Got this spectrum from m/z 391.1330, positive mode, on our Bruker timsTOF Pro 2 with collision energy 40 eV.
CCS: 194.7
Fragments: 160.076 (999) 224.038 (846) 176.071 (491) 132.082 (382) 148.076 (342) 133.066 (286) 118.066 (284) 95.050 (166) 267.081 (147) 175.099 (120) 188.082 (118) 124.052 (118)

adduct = [M+H]+
formula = C19H22N2O5S
smiles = Cc1ccc(C2COCCN2S(=O)(=O)c2ccc3c(c2)CCCC(=O)N3)o1
name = 7-{[3-(5-methylfuran-2-yl)morpholin-4-yl]sulfonyl}-2,3,4,5-tetrahydro-1H-1-benzazepin-2-one
